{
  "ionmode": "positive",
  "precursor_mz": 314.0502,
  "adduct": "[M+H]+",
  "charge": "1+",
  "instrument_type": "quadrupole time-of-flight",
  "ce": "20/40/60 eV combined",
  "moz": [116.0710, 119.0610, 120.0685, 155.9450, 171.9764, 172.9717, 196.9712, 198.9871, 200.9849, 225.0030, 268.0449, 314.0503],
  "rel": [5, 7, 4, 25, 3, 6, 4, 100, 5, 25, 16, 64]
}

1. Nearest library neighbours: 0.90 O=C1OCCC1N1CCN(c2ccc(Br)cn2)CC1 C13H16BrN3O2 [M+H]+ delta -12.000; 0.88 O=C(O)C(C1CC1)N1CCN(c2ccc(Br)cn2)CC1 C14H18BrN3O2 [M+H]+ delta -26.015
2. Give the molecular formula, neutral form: C12H16BrN3O2
3. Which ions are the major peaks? 225.0030 C9H10BrN2+; 198.9871 C7H8BrN2+; 155.9450 C5H3BrN+
4. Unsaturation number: 6
5. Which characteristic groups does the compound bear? carboxylic acid, tertiary amine, pyridine, piperazine, aryl bromide
6. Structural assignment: CC(C(=O)O)N1CCN(c2ccc(Br)cn2)CC1
7. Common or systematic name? 2-[4-(5-bromopyridin-2-yl)piperazin-1-yl]propanoic acid
